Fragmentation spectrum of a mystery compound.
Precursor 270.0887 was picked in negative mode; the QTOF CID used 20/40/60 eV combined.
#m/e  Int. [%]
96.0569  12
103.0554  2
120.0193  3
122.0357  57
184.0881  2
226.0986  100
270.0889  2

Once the [M-H]- adduct is accounted for, M = 270.0887 + 1.0073 = 271.0960 Da.
Candidates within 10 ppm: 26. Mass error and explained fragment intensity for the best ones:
C14H13N3O3 +1.1 ppm, 100%
C11H14FN3O4 -3.2 ppm, 99%
C10H17F3NO2P +4.0 ppm, 99%
C8H14N7O2P +4.9 ppm, 100%
C12H18NO4P -5.0 ppm, 98%
Fragment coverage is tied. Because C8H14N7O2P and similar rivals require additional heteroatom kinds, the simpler C14H13N3O3 is chosen (+1.1 ppm; RDBE 10).
Given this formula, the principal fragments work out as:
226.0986 C13H12N3O-, loss of carbon dioxide (CO2)
122.0357 C5H4N3O-, loss of C9H8O2
96.0569 C4H6N3-, loss of C10H6O3
Result: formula C14H13N3O3, SMILES Cc1cc(NC(=O)C2Cc3ccccc3C(=O)O2)[nH]n1
